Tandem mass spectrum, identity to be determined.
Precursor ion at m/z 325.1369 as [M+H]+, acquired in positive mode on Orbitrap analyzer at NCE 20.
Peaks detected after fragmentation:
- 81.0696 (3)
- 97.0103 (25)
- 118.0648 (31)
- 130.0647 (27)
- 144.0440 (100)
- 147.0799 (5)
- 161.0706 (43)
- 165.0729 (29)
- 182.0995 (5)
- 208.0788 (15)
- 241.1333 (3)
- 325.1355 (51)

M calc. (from [M+H]+): 325.1369 - 1.0073 = 324.1296 Da
23 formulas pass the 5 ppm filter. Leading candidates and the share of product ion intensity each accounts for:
C19H20N2OS 0.0 ppm, 100%
C11H16N8O4 +0.5 ppm, 90%
C11H22ClFN6S -0.9 ppm, 78%
C7H20F3N6O3P +3.0 ppm, 83%
C16H21FN2O2S -3.6 ppm, 100%
Tie-break: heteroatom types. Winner C19H20N2OS (0.0 ppm, RDBE 11); runner-up C16H21FN2O2S needs more element kinds.
Fragment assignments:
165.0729 C10H13S+, loss of C9H8N2O
161.0706 C9H9N2O+, loss of C10H12S
144.0440 C9H6NO+, loss of C10H15NS
118.0648 C8H8N+, loss of C11H13NOS
97.0103 C5H5S+, loss of C14H16N2O
In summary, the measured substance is O=C(NCC1(c2ccsc2)CCCC1)c1cc2ccccc2[nH]1, of composition C19H20N2OS.
